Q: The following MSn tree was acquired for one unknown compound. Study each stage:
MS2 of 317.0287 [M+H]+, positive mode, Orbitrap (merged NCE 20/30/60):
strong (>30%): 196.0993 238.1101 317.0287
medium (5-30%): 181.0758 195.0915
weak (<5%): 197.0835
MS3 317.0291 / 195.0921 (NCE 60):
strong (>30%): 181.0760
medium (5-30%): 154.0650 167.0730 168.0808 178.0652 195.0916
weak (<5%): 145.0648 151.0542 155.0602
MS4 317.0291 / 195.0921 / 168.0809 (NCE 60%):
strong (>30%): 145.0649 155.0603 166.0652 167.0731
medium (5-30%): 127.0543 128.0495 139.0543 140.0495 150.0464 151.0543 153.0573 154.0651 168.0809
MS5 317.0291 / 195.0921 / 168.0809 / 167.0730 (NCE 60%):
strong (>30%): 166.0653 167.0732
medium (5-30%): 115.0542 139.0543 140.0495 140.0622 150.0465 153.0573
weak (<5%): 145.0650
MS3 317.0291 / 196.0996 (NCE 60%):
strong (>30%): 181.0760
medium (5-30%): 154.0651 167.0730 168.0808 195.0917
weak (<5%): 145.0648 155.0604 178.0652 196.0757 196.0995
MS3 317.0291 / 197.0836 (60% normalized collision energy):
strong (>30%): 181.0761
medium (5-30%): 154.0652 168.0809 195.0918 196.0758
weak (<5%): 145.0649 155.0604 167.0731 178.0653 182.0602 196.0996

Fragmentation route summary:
C15H14BrN2O+, minus C2H3BrO gives C13H11N2+, minus CHN gives C12H10N+, minus H gives C12H9N+
C15H14BrN2O+, minus C2H2BrO gives C13H12N2+
{"formula": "C15H13BrN2O", "smiles": "CC(=O)Nc1ccc2c(c1)c1cc(Br)ccc1n2C", "name": "N-(6-bromo-9-methyl-9H-carbazol-3-yl)acetamide"}
